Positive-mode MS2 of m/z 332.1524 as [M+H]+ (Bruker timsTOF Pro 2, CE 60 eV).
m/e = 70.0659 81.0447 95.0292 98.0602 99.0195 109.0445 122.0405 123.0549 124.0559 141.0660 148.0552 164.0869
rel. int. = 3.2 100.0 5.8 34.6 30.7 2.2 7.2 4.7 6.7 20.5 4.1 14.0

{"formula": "C16H18FN5O2", "fragments": "99.0195 C3H3N2O2+; 98.0602 C5H8NO+; 81.0447 C4H5N2+", "diagnostic_ions": "109.0445 = fluorobenzyl", "smiles": "O=C(NCc1cc[nH]n1)NC1CCCN(c2cccc(F)c2)C1=O", "name": "1-[1-(3-fluorophenyl)-2-oxopiperidin-3-yl]-3-[(1H-pyrazol-3-yl)methyl]urea"}
